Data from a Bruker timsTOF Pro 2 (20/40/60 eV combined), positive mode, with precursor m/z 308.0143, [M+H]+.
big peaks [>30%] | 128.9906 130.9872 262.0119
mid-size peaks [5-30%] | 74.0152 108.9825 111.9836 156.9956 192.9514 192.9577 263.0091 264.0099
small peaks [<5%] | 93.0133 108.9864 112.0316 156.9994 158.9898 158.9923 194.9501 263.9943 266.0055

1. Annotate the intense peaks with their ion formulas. 262.0119 C10H10ClFNO2S+; 128.9906 C6H3ClF+; 93.0133 C6H2F+; 74.0152 C6H2+
2. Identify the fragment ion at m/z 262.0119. C10H10ClFNO2S+
3. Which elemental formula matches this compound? C11H11ClFNO4S
4. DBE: 6
5. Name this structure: 1-(3-chloro-4-fluorobenzenesulfonyl)pyrrolidine-2-carboxylic acid
6. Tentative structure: O=C(O)C1CCCN1S(=O)(=O)c1ccc(F)c(Cl)c1
